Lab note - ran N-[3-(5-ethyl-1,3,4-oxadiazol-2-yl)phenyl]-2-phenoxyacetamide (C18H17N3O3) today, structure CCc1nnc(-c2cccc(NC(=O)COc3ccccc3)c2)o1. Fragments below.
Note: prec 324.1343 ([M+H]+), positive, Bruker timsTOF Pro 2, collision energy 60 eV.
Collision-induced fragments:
#Product m/z	Relative intensity	ion
230.0925	17	C12H12N3O2+
174.0666	8	C9H8N3O+
162.0791	12
160.0402	72
159.0561	43	C9H7N2O+
133.0525	32	C8H7NO+
132.0450	57	C8H6NO+
131.0608	19	C8H7N2+
119.0371	14	C7H5NO+
107.0500	15	C7H7O+
105.0574	38	C7H7N+
104.0499	100	C7H6N+
92.0496	10	C6H6N+
91.0417	13	C6H5N+
79.0544	13	C6H7+
77.0388	85	C6H5+
CCS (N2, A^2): 185.8
